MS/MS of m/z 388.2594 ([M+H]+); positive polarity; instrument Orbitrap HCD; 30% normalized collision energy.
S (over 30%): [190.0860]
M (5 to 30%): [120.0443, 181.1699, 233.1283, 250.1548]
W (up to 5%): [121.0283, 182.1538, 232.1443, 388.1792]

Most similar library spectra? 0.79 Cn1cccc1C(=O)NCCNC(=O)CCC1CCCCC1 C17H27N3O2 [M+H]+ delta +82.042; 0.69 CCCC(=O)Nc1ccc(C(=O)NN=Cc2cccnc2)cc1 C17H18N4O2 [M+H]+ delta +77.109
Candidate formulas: C22H33N3O3 (-0.2 ppm), C15H33N9OS (-1.9 ppm), C17H36F3N3OS (-2.6 ppm), C17H33F4N3O2 (+3.2 ppm); 18 CHNOPSFCl formulas within 5 ppm
So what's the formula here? C22H33N3O3
Compound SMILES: CC(C)C(=O)Nc1ccc(C(=O)NCCNC(=O)CCC2CCCCC2)cc1
